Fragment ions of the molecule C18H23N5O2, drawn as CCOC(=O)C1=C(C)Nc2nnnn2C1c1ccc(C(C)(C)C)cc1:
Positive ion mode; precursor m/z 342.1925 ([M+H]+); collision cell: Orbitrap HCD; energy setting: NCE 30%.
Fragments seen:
over 30%	57.070 [C4H9+]	184.087 [C11H10N3+]	211.112 [C15H15O+]	212.082	229.122 [C15H17O2+]	240.149	257.153 [C17H21O2+]	268.145
